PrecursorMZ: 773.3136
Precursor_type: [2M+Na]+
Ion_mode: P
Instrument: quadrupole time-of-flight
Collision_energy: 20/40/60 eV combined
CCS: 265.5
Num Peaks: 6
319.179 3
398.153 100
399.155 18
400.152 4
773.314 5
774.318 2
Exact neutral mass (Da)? 375.1617. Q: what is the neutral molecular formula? C19H25N3O3S. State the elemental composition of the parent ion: C38H50N6NaO6S2+. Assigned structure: NS(=O)(=O)N1CCc2ccc(NC(=O)C3C4CC5CC(C4)CC3C5)cc21. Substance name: N-(1-sulfamoyl-2,3-dihydro-1H-indol-6-yl)adamantane-2-carboxamide.
